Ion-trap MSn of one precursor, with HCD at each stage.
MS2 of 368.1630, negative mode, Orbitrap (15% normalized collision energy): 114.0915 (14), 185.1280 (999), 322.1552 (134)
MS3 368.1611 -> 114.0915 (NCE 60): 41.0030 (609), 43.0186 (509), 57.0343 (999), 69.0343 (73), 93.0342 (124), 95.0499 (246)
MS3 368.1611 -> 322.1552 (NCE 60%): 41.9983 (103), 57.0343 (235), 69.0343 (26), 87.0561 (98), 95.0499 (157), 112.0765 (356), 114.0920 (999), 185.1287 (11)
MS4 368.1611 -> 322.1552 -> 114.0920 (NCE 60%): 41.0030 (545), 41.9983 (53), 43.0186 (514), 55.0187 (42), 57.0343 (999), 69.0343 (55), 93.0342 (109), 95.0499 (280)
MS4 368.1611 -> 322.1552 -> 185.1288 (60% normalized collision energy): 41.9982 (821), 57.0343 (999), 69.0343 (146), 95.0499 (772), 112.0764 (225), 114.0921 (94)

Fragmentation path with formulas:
C17H23FN3O5- -(C11H11FN2O4)-> C6H12NO-
C17H23FN3O5- -(CH2O2)-> C16H21FN3O3- -(C10H9FN2O2)-> C6H12NO-
C17H23FN3O5- -(CH2O2)-> C16H21FN3O3- -(C7H4FNO)-> C9H17N2O2-
adduct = [M+HCOO]-
formula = C16H22FN3O3
smiles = O=C(Nc1ccc(F)cc1)OC1CCCC(NC(=O)NCC)C1
